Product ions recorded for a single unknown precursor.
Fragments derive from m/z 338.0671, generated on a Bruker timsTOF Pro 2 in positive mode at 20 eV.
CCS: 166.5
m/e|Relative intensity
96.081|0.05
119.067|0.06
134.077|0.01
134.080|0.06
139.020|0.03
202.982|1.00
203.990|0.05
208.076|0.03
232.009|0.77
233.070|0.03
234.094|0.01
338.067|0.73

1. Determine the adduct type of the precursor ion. [M+H]+
2. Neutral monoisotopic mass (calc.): 337.0596
3. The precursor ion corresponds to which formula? C13H15F3NO4S+
4. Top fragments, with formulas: 232.009 C8H7FNO4S+; 202.982 C7H4FO4S+; 119.067 C6H9F2+; 96.081 C6H10N+
5. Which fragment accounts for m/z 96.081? C6H10N+
6. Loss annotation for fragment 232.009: C5H8F2
7. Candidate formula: C13H14F3NO4S
8. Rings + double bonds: 6
9. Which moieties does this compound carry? carboxylic acid; sulfonamide; benzene ring; aryl fluoride
10. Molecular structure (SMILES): CC1(CC(F)F)CN(S(=O)(=O)c2ccc(C(=O)O)cc2F)C1
